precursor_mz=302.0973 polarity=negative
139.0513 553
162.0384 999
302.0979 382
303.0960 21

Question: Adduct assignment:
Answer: [M-H]-
Question: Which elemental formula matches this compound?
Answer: C15H17N3O2S
Question: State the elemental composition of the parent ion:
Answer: C15H16N3O2S-
Question: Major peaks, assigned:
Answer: 162.0384 C9H8NS-; 139.0513 C6H7N2O2-
Question: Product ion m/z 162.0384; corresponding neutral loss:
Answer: C6H8N2O2
Question: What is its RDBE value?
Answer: 9
Question: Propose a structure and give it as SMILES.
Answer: Cc1ccnc2sc(C(=O)NCC3CCC(=O)N3)c(C)c12
Question: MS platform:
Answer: Bruker timsTOF Pro 2
Question: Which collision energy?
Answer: 20 eV
Question: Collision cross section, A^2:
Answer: 176.4
